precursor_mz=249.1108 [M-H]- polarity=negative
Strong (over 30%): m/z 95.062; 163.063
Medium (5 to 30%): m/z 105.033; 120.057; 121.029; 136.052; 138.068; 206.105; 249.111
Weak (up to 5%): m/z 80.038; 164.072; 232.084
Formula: C10H14N6O2. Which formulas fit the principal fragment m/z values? 232.084 C10H10N5O2-; 206.105 C9H12N5O-; 163.063 C7H7N4O-; 95.062 C5H7N2-; 80.038 C4H4N2-. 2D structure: CCc1cc(-c2nc(C(C)NC(N)=O)no2)n[nH]1. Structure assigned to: {1-[5-(5-ethyl-1H-pyrazol-3-yl)-1,2,4-oxadiazol-3-yl]ethyl}urea. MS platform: Bruker timsTOF Pro 2. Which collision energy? 20/40/60 eV combined. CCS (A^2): 162.4.
